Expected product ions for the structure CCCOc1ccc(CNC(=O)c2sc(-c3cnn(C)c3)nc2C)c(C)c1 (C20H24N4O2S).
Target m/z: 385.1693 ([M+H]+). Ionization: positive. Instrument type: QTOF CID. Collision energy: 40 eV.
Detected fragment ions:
{121.0653, 1000}
{125.0174, 60}
{163.1120, 107}
{180.0597, 317}
{206.0387, 185}
{223.0655, 609}
{235.0662, 109}
{385.1708, 100}
CCS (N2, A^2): 207.2
